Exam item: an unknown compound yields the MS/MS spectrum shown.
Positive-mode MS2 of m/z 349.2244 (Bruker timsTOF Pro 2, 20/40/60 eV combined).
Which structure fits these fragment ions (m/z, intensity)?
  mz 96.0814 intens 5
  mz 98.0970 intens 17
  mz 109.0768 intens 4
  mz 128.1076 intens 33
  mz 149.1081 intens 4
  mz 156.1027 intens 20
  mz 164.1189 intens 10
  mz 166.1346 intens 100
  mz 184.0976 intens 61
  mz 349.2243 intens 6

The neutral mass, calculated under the [M+H]+ assumption, is 349.2244 - 1.0073 = 348.2171 Da.
The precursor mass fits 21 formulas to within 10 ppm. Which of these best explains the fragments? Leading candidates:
C11H28N10OS +0.9 ppm, 100%
C18H28N4O3 +2.8 ppm, 100%
C12H29N8O2P +5.8 ppm, 100%
C11H25FN10O2 +7.3 ppm, 100%
Tied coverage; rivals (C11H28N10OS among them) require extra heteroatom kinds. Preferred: C18H28N4O3, +2.8 ppm, RDBE 7.
Fragment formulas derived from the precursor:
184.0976 C9H14NO3+, loss of C9H15N3
166.1346 C9H16N3+, loss of C9H13NO3
164.1189 C9H14N3+, loss of C9H15NO3
156.1027 C8H14NO2+, loss of C10H15N3O
149.1081 C9H13N2+, loss of C9H16N2O3
128.1076 C7H14NO+, loss of C11H15N3O2
109.0768 C6H9N2+, loss of C12H20N2O3
98.0970 C6H12N+, loss of C12H17N3O3
96.0814 C6H10N+, loss of C12H19N3O3
Explained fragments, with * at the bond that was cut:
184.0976 *C(=O)CN1CCCCC(OC)C1=O
166.1346 *N1CCC(c2cc(C)n[nH]2)CC1
164.1189 *N1CCC(c2cc(C)n[nH]2)CC1
156.1027 *CN1CCCCC(OC)C1=O
The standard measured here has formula C18H28N4O3 and structure COC1CCCCN(CC(=O)N2CCC(c3cc(C)n[nH]3)CC2)C1=O.
The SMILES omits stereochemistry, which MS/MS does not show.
